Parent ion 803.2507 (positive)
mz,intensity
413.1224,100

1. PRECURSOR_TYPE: [2M+Na]+
2. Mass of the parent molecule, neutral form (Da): 390.1304
3. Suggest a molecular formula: C19H17F3N4O2
4. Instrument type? Bruker timsTOF Pro 2
5. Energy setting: 40 eV
6. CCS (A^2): 259.3
